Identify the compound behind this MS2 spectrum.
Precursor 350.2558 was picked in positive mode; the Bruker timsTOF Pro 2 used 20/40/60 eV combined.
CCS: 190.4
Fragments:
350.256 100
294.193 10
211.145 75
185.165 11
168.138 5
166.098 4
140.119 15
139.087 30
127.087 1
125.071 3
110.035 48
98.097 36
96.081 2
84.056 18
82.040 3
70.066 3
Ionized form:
[M+H]+
Monoisotopic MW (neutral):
349.2478
Major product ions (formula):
211.145 C11H19N2O2+, 110.035 C4H4N3O+, 98.097 C6H12N+
Peak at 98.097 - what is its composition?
C6H12N+
What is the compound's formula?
C18H31N5O2
Which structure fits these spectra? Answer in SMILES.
CC(C)(C)n1nccc1NC(=O)NC1CCN(CC2CCOC2)CC1
